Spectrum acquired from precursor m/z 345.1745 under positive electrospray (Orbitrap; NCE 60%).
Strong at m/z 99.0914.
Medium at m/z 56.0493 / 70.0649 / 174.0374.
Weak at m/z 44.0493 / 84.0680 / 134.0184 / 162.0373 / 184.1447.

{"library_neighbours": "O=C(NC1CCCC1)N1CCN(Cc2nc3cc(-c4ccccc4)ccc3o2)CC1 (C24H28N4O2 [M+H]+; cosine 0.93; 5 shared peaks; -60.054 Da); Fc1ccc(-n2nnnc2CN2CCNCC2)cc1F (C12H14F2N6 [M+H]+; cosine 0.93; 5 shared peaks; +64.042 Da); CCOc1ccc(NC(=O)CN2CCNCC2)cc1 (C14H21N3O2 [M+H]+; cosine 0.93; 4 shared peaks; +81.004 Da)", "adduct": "[M+H]+", "candidate_formulas": "C18H24N4OS (+0.4 ppm), C19H30Cl2O (-0.4 ppm), C13H28O10 (-3.0 ppm), C12H27Cl2FN6 (+4.1 ppm), C15H30F2O2S2 (+4.9 ppm); 29 CHNOPSFCl formulas within 5 ppm", "formula": "C18H24N4OS", "smiles": "CC(C)NC(=O)N1CCN(Cc2nc(-c3ccccc3)cs2)CC1"}
